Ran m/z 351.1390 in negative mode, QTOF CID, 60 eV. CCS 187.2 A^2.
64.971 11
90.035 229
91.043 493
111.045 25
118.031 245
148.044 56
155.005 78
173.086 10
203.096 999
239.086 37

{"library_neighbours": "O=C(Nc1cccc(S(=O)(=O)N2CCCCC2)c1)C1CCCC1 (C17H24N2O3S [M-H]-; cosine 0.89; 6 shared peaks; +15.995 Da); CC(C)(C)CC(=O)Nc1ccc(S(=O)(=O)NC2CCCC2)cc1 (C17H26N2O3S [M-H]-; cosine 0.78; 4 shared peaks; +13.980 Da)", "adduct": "[M-H]-", "candidate_formulas": "C17H24N2O4S (+1.7 ppm), C15H21FN6OS (-5.3 ppm), C12H24F4N2O3S (+5.4 ppm), C16H27Cl2FN2O (-6.2 ppm), C23H19F3 (+6.8 ppm); 70 CHNOPSFCl formulas within 10 ppm", "formula": "C17H24N2O4S", "fragments": "239.086 C11H15N2O2S-; 203.096 C12H13NO2-; 155.005 C6H5NO2S-; 148.044 C5H10NO2S-; 118.031 C7H4NO-; 91.043 C6H5N-; 90.035 C6H4N-", "smiles": "O=C(Nc1cccc(S(=O)(=O)N2CCCCC2)c1)C1CCOCC1"}
